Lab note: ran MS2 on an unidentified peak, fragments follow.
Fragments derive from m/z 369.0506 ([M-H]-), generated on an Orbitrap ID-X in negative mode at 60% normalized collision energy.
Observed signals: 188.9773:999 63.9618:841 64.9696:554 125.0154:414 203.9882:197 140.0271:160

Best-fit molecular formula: C16H19ClN2O2S2. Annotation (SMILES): Cc1ccc(Cl)cc1S(=O)(=O)NC1CCN(Cc2ccsc2)C1.
